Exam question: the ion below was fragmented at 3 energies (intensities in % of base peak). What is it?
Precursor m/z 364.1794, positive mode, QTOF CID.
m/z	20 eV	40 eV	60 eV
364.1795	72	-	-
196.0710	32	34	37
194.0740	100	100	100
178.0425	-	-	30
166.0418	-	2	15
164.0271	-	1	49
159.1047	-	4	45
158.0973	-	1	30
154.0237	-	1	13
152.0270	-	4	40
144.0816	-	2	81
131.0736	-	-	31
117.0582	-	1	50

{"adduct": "[M+H]+", "fragments": "194.0740 C11H13ClN+; 178.0425 C10H9ClN+; 166.0418 C9H9ClN+; 164.0271 C9H7ClN+; 159.1047 C11H13N+; 158.0973 C11H12N+; 152.0270 C8H7ClN+; 144.0816 C10H10N+", "formula": "C19H26ClN3O2", "smiles": "CC(=O)NC1CCCN(C(=O)CN2CC(C)(C)c3c(Cl)cccc32)C1"}
